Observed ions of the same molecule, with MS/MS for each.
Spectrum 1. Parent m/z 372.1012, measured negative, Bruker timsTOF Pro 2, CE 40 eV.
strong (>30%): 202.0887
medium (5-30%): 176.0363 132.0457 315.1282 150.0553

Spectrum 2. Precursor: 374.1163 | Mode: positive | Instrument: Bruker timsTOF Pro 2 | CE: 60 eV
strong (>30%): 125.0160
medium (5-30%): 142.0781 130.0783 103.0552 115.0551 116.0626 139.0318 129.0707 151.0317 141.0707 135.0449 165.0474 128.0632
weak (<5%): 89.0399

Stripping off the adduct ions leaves 373.1085 from 372.1012 as [M-H]-; 373.1090 from 374.1163 as [M+H]+.
Q: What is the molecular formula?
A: C20H20ClNO4
Q: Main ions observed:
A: from the [M+H]+ precursor, 142.0781 C11H10+; 130.0783 C10H10+; 125.0160 C7H6Cl+; 115.0551 C9H7+; 103.0552 C8H7+
Q: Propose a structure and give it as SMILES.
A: c1ccc(C(=O)O)cc1CNC(=O)C1(c2ccccc2Cl)CCOCC1
Q: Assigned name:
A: 3-({[4-(2-chlorophenyl)oxan-4-yl]formamido}methyl)benzoic acid
